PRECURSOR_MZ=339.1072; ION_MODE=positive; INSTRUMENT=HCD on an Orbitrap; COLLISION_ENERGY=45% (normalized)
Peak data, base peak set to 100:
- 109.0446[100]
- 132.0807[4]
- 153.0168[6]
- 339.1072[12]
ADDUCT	[M+H]+
NEUTRAL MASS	338.1001
FORMULA	C18H15FN4S
FRAGMENTS	109.0446 C7H6F+
SMILES	Cc1cc(C)cc(-c2nnc3sc(Cc4ccc(F)cc4)nn23)c1
